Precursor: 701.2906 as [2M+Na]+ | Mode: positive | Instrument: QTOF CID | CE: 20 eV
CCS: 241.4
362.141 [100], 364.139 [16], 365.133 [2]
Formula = C17H25NO4S
Fragments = 362.141 C17H25NNaO4S+
Rdbe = 6
